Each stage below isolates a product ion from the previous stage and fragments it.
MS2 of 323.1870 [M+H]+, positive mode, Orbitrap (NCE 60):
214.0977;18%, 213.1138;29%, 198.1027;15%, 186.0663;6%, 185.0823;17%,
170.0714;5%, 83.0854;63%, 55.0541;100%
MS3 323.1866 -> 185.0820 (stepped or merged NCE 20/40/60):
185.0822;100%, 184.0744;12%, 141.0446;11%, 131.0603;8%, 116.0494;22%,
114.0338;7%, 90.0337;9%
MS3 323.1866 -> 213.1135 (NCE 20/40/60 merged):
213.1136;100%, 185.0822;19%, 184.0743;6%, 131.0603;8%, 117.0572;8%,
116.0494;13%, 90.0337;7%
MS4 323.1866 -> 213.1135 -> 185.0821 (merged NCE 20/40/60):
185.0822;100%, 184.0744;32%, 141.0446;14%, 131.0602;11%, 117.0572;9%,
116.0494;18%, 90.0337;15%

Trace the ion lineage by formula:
C19H23N4O+ -(C9H14O)-> C10H9N4+
C19H23N4O+ -(C7H10O)-> C12H13N4+ -(C2H4)-> C10H9N4+
Q: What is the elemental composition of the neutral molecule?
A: C19H22N4O
Q: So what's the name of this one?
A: 5-cyclohexyl-3-[3-(1-ethyl-1H-pyrazol-5-yl)phenyl]-1,2,4-oxadiazole
Q: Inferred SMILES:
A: CCn1nccc1-c1cccc(-c2noc(C3CCCCC3)n2)c1
